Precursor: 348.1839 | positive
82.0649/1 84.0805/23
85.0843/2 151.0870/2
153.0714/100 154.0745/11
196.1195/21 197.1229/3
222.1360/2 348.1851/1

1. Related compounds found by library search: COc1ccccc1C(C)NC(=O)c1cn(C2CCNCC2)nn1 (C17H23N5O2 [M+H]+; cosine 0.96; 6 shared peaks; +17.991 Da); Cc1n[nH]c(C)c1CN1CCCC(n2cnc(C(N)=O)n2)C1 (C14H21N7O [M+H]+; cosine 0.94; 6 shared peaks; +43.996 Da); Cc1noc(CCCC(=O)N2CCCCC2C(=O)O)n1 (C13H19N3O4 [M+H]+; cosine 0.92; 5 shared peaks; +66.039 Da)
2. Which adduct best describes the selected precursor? [M+H]+
3. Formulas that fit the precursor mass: C14H23F2N5O3 (-0.8 ppm), C17H22FN5O2 (+2.5 ppm), C16H27ClFN3O2 (-2.8 ppm), C10H27FN5O5P (+9.3 ppm); 39 CHNOPSFCl formulas within 10 ppm
4. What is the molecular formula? C17H22FN5O2
5. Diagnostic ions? 84.0805 = tetrahydropyridinium (piperidine type)
6. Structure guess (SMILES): COc1cccc(F)c1C(C)NC(=O)c1cn(C2CCNCC2)nn1
7. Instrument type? Bruker timsTOF Pro 2
8. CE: 20 eV
9. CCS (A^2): 186.9
